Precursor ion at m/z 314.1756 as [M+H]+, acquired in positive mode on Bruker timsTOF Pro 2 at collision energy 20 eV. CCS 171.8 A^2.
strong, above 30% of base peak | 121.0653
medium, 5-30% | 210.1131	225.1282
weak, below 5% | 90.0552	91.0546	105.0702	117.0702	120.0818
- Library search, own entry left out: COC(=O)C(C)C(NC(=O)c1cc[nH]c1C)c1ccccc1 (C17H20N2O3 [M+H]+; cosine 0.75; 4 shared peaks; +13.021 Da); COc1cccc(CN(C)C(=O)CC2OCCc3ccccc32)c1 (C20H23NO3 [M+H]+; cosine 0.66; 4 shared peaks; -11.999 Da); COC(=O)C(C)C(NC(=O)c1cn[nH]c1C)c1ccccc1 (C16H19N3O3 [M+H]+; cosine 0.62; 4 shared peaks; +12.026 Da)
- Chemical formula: C19H23NO3
- Formula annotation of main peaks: 210.1131 C11H16NO3+; 121.0653 C8H9O+
- SMILES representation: COc1cccc(COC(C)C(=O)NC(C)c2ccccc2)c1
